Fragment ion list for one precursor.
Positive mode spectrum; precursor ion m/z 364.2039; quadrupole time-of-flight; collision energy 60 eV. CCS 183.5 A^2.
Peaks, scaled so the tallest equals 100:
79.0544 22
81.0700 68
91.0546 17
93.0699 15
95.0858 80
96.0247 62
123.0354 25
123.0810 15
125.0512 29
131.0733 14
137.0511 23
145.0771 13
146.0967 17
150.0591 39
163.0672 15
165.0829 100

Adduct [M+H]+ -> M = 364.2039 - 1.0073 = 363.1966 Da
formula_candidates=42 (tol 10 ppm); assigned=C19H26FN3O3; error=+2.2 ppm; rdbe=8
Can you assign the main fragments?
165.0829 C9H10FN2+, loss of C10H17NO3
150.0591 C8H7FN2+, loss of C11H20NO3
96.0247 C5H3FN+, loss of C14H24N2O3
95.0858 C7H11+, loss of C12H16FN3O3
81.0700 C6H9+, loss of C13H18FN3O3
Matched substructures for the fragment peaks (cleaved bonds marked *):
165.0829 *C1CCN(c2ncccc2F)C1
150.0591 *CCN(C*)c1ncccc1F
96.0247 *c1ncccc1F
81.0700 *C1(*)CCCCC1
Conclusion: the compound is O=C(O)CC1(CC(=O)NC2CCN(c3ncccc3F)C2)CCCCC1, formula C19H26FN3O3.
